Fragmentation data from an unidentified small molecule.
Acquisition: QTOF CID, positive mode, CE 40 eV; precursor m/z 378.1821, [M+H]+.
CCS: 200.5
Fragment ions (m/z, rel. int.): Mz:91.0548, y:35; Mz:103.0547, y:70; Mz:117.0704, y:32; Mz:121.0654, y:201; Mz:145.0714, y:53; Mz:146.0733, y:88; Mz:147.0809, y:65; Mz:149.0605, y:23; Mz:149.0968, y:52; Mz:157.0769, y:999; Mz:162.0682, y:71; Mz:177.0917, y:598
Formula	C22H23N3O3
Smiles	COc1ccc(OC)c(C2CC2C(=O)NCc2ncc(-c3ccccc3)[nH]2)c1
